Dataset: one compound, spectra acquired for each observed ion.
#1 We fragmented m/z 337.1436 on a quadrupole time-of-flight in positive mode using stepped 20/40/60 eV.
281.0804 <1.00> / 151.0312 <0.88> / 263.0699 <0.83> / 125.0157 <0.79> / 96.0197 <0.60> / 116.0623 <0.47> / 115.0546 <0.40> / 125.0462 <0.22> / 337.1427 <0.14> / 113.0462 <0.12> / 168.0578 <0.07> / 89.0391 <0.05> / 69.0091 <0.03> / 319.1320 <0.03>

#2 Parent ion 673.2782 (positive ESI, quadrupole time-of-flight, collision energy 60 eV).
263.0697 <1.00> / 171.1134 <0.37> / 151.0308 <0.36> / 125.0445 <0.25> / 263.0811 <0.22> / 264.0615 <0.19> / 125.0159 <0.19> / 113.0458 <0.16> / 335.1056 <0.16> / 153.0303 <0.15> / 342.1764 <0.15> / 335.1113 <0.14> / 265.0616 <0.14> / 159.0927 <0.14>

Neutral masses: 336.1363 from 337.1436 as [M+H]+, 336.1355 from 673.2782 as [2M+H]+.
Q: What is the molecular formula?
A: C16H21ClN4O2
Q: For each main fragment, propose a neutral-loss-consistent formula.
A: from the [M+H]+ precursor, 281.0804 C12H14ClN4O2+; 263.0699 C12H12ClN4O+; 151.0312 C9H8Cl+; 125.0157 C7H6Cl+; 96.0197 C3H2N3O+
Q: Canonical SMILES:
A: n1(C(C)(C)C)cnc(C(=O)NCC(CO)c2ccccc2Cl)n1
